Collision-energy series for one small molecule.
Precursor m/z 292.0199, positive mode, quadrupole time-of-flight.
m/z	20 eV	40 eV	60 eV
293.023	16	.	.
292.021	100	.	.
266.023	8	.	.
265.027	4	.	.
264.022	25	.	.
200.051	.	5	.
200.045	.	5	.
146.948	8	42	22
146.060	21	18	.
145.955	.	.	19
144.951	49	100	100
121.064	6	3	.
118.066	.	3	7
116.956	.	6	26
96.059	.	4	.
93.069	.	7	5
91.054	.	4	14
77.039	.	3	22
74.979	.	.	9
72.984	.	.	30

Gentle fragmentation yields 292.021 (C14H11ClNO2S+) as the main ion, while stronger fragmentation makes 144.951 (C5H2ClOS+) the main ion.
1. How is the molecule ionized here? [M+H-H2O]+
2. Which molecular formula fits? C14H12ClNO3S
3. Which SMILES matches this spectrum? Cc1cc(NC(=O)c2ccc(Cl)s2)cc(C(=O)O)c1C
